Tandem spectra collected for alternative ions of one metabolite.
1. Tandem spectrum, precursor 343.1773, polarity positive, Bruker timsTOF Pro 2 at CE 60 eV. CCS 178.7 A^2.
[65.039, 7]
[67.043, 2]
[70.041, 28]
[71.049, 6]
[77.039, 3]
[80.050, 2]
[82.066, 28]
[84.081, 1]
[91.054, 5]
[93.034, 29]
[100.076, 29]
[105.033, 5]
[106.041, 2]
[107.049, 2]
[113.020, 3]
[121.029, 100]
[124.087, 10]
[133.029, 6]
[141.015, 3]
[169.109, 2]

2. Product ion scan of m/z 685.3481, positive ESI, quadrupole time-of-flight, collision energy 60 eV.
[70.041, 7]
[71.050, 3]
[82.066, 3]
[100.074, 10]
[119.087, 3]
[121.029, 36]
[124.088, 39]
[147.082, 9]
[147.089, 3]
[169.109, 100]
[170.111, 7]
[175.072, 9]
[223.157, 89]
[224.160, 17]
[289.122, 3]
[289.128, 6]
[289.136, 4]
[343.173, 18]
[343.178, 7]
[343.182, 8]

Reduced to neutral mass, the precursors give 342.1700 from 343.1773 as [M+H]+; 342.1704 from 685.3481 as [2M+H]+.
1. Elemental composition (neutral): C18H22N4O3
2. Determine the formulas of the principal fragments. from the [M+H]+ precursor, 121.029 C7H5O2+, 100.076 C5H10NO+, 93.034 C6H5O+, 82.066 C5H8N+, 70.041 C2H4N3+
3. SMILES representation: O=C(c1ccccc1OCC1CC1)N1CCC(O)(Cn2ccnn2)C1
